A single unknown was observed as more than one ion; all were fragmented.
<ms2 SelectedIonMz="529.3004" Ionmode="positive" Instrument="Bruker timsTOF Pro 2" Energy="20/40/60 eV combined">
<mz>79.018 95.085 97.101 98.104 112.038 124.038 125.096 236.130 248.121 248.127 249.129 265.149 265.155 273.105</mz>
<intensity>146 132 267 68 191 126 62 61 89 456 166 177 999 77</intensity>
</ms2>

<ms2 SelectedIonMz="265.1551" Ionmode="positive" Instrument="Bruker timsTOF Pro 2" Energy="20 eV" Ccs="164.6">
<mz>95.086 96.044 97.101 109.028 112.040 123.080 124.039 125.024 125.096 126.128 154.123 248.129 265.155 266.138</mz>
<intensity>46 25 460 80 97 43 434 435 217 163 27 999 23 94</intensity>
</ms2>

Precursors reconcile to 264.1466 from 529.3004 as [2M+H]+, 264.1478 from 265.1551 as [M+H]+.
FORMULA: C14H20N2O3
FRAGMENTS: from the [M+H]+ precursor, 248.129 C14H18NO3+, 126.128 C8H16N+, 125.096 C8H13O+, 124.039 C6H6NO2+, 97.101 C7H13+
SMILES: NC(=O)c1ccc(CNC(=O)C2CCCCCC2)o1
